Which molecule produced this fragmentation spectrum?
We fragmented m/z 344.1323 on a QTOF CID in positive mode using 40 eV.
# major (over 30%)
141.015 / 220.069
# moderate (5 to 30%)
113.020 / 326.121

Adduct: [M+H]+
Neutral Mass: 343.1245
Neutral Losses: H2O (water) to 326.121
Formula: C17H15F2N5O
Groups: amide; benzene ring; pyrazole; pyrimidine; aryl fluoride
Name: N-[1-(4,6-dimethylpyrimidin-2-yl)-3-methyl-1H-pyrazol-5-yl]-2,4-difluorobenzamide
Smiles: Cc1cc(C)nc(-n2nc(C)cc2NC(=O)c2ccc(F)cc2F)n1
